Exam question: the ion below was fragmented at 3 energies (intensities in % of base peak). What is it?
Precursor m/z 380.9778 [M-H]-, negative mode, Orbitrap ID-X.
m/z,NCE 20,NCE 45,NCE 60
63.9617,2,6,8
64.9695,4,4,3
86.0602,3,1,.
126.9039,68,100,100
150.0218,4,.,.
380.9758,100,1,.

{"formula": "C11H15IN2O3S", "name": "N-[(3-iodophenyl)methyl]morpholine-4-sulfonamide", "smiles": "O=S(=O)(NCc1cccc(I)c1)N1CCOCC1"}
